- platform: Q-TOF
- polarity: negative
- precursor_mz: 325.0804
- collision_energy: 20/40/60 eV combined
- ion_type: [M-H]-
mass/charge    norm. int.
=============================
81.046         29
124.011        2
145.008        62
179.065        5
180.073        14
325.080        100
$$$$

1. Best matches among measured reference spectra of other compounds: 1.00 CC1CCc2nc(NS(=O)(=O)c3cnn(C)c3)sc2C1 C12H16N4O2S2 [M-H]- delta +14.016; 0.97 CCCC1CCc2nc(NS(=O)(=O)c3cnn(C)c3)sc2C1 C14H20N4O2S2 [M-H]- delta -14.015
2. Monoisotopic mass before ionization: 326.0871
3. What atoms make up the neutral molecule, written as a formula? C13H18N4O2S2
4. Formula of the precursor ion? C13H17N4O2S2-
5. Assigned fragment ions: 180.073 C9H12N2S-, 179.065 C9H11N2S-, 145.008 C4H5N2O2S-, 81.046 C4H5N2-
6. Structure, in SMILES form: CCC1CCc2nc(NS(=O)(=O)c3cnn(C)c3)sc2C1
